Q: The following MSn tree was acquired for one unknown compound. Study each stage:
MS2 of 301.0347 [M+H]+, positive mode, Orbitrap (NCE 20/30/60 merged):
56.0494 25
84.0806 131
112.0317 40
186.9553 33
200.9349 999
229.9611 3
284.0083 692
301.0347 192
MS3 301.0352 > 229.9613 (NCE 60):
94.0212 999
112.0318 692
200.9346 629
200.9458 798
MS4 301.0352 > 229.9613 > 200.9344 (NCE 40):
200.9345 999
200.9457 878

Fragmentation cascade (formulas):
C12H15BrFN2O+ -(C4H9N)-> C8H6BrFNO+ -(CH3N)-> C7H3BrFO+
Formula: C12H14BrFN2O
Smiles: NCC1CCCN1C(=O)c1ccc(Br)cc1F
